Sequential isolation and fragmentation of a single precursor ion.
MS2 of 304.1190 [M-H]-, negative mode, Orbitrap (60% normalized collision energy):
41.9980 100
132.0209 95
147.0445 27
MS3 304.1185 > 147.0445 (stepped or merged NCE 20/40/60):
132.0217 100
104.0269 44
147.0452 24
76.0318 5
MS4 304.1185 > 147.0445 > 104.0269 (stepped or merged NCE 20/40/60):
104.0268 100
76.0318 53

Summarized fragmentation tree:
C16H18NO5- -(C7H11NO3)-> C9H7O2- -(C2H3O)-> C7H4O-
Q: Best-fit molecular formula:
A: C16H19NO5
Q: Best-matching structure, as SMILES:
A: COc1cccc2cc(C(=O)NCC3(O)CCOCC3)oc12
